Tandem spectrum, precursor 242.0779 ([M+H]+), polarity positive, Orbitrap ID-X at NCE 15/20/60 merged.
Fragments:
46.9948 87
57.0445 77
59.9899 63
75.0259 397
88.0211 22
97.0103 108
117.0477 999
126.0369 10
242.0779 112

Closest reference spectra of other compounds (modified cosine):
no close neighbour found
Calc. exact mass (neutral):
241.0707
Formula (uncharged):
C10H15N3S2
Single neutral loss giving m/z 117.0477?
C6H7NS
Present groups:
tertiary amine, thioether, thiophene
Propose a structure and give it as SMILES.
CCSC1=NCN(Cc2cccs2)CN1
